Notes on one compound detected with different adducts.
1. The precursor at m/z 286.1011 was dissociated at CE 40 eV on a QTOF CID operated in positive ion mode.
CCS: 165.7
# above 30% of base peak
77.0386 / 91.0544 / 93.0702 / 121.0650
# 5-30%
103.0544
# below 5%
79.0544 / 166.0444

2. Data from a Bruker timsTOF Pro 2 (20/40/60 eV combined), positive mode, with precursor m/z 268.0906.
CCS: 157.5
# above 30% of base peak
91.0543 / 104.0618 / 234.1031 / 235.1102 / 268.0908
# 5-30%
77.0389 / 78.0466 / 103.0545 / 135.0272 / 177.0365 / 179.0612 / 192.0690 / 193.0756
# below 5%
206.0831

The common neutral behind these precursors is 285.0938 from 286.1011 as [M+H]+; 285.0939 from 268.0906 as [M+H-H2O]+.
Which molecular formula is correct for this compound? C15H15N3OS
Main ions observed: from the [M+H-H2O]+ precursor, 177.0365 C8H7N3S+; 104.0618 C8H8+; 103.0545 C8H7+; 91.0543 C7H7+; 78.0466 C6H6+
Write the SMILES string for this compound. Cc1nnc(SCc2ccc(CO)cc2)c(C#N)c1C
